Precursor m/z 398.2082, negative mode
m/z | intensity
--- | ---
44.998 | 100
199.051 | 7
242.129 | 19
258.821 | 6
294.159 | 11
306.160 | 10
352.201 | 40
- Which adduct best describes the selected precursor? [M+HCOO]-
- Candidate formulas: C11H25F2N9O2 (+0.2 ppm), C21H27N3O2 (-0.9 ppm), C14H32FN5S2 (+4.8 ppm); 14 CHNOPSFCl formulas within 5 ppm
- From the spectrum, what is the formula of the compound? C21H27N3O2
- Compound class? Aminoquinolines and derivatives
- Structure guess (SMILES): Cc1cc(N2CCOCC2)nc2ccc(NC(=O)C3CCCCC3)cc12
- MS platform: Orbitrap ID-X
- Energy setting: NCE 60
